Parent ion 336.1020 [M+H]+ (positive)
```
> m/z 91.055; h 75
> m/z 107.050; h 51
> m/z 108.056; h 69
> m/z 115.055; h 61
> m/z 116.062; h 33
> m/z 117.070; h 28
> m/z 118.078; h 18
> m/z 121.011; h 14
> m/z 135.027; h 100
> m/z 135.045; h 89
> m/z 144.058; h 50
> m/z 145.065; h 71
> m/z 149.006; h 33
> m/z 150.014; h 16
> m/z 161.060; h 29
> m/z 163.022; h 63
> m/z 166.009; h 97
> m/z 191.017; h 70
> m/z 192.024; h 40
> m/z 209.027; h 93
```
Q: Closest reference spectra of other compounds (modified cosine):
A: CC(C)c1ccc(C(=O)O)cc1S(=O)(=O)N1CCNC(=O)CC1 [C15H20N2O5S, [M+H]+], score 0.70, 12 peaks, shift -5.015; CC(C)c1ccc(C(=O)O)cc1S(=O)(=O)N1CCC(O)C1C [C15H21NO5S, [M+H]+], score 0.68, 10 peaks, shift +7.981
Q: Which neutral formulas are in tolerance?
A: C11H24F2NO2PS2 (-2.1 ppm), C15H17N3O4S (+2.2 ppm), C14H16F3NO5 (-9.9 ppm); 77 CHNOPSFCl formulas within 10 ppm
Q: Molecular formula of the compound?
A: C15H17N3O4S
Q: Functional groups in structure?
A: carboxylic acid, sulfonamide, benzene ring
Q: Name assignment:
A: 4-(propan-2-yl)-3-{[(pyridazin-3-yl)methyl]sulfamoyl}benzoic acid
Q: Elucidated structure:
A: CC(C)c1ccc(C(=O)O)cc1S(=O)(=O)NCc1cccnn1
Q: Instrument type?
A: Bruker timsTOF Pro 2
Q: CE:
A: 40 eV
Q: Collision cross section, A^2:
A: 178.1
